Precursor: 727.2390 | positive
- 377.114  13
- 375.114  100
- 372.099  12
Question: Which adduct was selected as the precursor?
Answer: [2M+Na]+
Question: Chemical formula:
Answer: C20H20N2O2S
Question: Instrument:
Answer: Bruker timsTOF Pro 2
Question: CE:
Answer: 20 eV
Question: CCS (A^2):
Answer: 260.3
